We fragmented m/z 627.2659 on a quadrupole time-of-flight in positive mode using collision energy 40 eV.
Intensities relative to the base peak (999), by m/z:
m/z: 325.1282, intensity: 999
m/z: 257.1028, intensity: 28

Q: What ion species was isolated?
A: [2M+Na]+
Q: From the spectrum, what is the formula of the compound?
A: C15H18N4O3
Q: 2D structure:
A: O=C(c1ccc(Cn2ccnn2)o1)N1CCC2CCC(O)C21
